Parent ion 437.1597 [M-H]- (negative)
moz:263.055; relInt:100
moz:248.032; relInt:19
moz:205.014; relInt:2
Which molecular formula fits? C25H26O7. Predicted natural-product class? Shikimates and Phenylpropanoids > Lignans. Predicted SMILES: COC(=O)C1(Cc2ccc(O)c(CC=C(C)C)c2)OC(=O)C(OC)=C1c1ccc(O)cc1. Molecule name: 2-O-methylbutyrolactone I. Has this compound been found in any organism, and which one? Aspergillus flavipes. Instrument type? Orbitrap ID-X. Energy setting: 20% (normalized).
